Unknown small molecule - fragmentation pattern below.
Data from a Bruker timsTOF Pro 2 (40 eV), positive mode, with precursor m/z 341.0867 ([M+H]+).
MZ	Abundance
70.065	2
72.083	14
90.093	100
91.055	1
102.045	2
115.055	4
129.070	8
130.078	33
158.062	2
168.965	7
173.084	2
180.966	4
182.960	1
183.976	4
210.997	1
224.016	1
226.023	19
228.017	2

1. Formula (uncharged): C15H21BrN2O2
2. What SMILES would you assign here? CC(CO)N(C)C(=O)NCC1(c2cccc(Br)c2)CC1
